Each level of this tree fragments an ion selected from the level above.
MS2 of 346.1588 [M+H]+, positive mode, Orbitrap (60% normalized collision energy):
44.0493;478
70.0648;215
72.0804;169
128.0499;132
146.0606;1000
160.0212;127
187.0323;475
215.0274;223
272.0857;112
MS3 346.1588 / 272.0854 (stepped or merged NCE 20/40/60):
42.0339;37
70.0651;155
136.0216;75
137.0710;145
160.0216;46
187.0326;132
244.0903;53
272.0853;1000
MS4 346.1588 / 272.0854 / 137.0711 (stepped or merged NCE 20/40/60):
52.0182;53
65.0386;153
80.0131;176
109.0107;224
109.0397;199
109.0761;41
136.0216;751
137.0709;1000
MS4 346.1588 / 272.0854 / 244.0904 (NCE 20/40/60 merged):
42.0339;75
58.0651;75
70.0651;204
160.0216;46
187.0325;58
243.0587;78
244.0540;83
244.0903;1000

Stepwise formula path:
C18H24N3O2S+, minus C4H10O gives C14H14N3OS+, minus C7H5NS gives C7H9N2O+
C18H24N3O2S+, minus C4H10O gives C14H14N3OS+, minus CO gives C13H14N3S+
Formula	C18H23N3O2S
Name	(Chimeric precursor selection)
Smiles	CCCCOCCCN1CC(=O)C(c2nc3ccccc3s2)=C1N
